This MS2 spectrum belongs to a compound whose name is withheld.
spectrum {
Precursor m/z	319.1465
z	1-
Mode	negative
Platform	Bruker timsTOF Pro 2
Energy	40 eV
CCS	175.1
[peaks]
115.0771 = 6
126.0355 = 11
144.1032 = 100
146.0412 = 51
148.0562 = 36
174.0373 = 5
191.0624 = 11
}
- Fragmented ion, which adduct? [M-H]-
- What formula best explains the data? C17H21FN2O3
- Structure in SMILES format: CCC(CC)(CNC(=O)Cc1c[nH]c2ccc(F)cc12)C(=O)O
